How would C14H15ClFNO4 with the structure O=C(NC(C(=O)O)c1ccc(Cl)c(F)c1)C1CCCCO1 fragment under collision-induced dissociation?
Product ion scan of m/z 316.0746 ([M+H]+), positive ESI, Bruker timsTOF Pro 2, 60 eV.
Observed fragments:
strong (>30%): 85.0658 [C5H9O+] 95.0299 [C6H4F+]
medium (5-30%): 67.0551 [C5H7+] 75.0245 96.0379 [C6H5F+] 111.0000 [C6H4Cl+] 131.0064 [C6H5ClF+] 158.0177 [C7H6ClFN+] 159.0017 [C7H5ClFO+]
weak (<5%): 65.0391 [C5H5+] 74.0153 [C6H2+] 123.0361
CCS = 171.9
